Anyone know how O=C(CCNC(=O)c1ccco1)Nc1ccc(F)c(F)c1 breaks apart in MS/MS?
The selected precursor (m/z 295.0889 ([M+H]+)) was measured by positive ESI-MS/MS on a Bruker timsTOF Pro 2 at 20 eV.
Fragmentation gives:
strong (>30%): 166.051 [C8H8NO3+] 124.040 [C6H6NO2+]
medium (5-30%): 184.058 [C9H8F2NO+] 112.040 95.013 [C5H3O2+]
CCS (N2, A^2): 165.5
